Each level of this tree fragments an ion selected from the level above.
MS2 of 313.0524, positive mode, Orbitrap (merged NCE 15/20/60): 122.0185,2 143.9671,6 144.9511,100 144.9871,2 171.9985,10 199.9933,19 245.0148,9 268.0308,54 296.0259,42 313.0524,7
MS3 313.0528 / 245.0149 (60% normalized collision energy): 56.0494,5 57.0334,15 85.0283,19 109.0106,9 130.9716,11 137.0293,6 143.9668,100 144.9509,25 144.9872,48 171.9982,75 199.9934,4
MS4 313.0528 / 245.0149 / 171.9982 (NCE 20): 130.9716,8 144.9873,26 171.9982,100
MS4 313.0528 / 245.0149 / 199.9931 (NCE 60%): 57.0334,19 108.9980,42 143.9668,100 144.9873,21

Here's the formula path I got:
C12H14ClN4O2S+, minus C3H4N2 gives C9H10ClN2O2S+, minus C2H3NO2 gives C7H7ClNS+
C12H14ClN4O2S+, minus C3H4N2 gives C9H10ClN2O2S+, minus CH3NO gives C8H7ClNOS+
ADDUCT	[M+H]+
FORMULA	C12H13ClN4O2S
SMILES	c1(Cl)cscc1C(=O)NC(C)(Cn1cccn1)C(N)=O
